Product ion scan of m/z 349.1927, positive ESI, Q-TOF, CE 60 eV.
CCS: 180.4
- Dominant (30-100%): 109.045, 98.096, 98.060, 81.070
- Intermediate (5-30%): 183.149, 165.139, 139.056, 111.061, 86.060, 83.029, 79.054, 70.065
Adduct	[M+H]+
Formula	C19H25FN2O3
Name	1-({1-[2-(5-fluoro-2-methoxyphenyl)acetyl]piperidin-2-yl}methyl)pyrrolidin-2-one
Smiles	Fc1ccc(OC)c(CC(=O)N2CCCCC2CN2CCCC2=O)c1
